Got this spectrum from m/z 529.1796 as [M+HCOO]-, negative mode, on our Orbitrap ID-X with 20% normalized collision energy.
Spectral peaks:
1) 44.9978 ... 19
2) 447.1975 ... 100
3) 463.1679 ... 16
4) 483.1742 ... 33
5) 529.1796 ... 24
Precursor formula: C26H32ClF2O7-. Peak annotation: 483.1742 C25H30ClF2O5-; 463.1679 C25H29ClFO5-; 447.1975 C25H29F2O5-; 44.9978 CHO2-. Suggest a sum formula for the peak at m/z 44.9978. CHO2-. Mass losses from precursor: CH2O2 (formic acid from the adduct) to 483.1742. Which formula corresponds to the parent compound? C25H31ClF2O5. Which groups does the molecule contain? ester; ketone; alcohol; steroid-type tetracycle. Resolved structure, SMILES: CCC(=O)OC1(C(=O)CCl)C(C)CC2C3CC(F)C4=CC(=O)C=CC4(C)C3(F)C(O)CC21C. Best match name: Halobetasol propionate.
